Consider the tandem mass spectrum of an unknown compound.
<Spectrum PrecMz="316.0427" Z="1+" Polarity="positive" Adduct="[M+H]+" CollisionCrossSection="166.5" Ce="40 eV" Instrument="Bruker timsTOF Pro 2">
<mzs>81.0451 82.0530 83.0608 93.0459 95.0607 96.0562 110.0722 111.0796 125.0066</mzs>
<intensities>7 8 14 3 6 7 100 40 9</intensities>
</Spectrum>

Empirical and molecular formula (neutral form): C11H13N3O4S2
Which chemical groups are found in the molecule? carboxylic acid, aniline nitrogen, sulfonamide, thiophene, pyrazole
Compound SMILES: Cc1cc(S(=O)(=O)N(C)c2ccn(C)n2)sc1C(=O)O
